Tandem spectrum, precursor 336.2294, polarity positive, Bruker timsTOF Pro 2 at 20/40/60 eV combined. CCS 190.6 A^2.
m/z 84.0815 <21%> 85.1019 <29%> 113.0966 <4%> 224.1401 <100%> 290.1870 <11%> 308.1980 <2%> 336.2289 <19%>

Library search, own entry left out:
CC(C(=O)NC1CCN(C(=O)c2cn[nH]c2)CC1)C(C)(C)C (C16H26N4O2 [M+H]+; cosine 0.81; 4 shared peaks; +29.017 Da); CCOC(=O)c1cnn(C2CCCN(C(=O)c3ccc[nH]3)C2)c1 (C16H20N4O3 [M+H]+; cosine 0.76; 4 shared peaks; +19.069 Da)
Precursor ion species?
[M+H]+
How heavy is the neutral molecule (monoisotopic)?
335.2209
Identify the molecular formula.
C18H29N3O3
Note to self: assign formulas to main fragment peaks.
224.1401 C11H18N3O2+; 85.1019 C6H13+; 84.0815 C5H10N+
Telltale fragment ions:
84.0815 = tetrahydropyridinium (piperidine type)
Resolved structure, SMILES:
CCOC(=O)c1cnn(C2CCN(C(=O)C(C)C(C)(C)C)CC2)c1
Identify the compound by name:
ethyl 1-[1-(2,3,3-trimethylbutanoyl)piperidin-4-yl]-1H-pyrazole-4-carboxylate
